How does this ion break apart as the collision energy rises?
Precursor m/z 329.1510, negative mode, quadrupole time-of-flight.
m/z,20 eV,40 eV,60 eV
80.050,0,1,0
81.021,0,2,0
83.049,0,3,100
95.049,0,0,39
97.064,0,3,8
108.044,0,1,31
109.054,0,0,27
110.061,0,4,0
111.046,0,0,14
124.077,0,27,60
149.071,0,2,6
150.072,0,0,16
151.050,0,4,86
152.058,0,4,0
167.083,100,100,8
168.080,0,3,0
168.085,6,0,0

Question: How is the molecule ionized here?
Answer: [M-H]-
Question: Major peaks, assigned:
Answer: 167.083 C8H11N2O2-, 151.050 C7H7N2O2-, 124.077 C7H10NO-, 109.054 C6H7NO-, 108.044 C6H6NO-, 95.049 C6H7O-
Question: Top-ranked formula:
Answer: C18H22N2O4
Question: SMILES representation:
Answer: Cc1noc(C(C)C)c1C(=O)NCC(C)(C(=O)O)c1ccccc1
